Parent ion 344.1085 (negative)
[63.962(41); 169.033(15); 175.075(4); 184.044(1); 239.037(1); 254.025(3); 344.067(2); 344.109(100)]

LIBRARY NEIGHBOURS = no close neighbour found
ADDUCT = [M-H]-
FORMULA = C17H19N3O3S
FRAGMENTS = 169.033 C8H9O2S-; 63.962 O2S-
RDBE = 10
SMILES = Cc1cccc(CS(=O)(=O)NCc2ccc(-c3ccnn3C)o2)c1
INSTRUMENT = Orbitrap ID-X
COLLISION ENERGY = 20% (normalized)
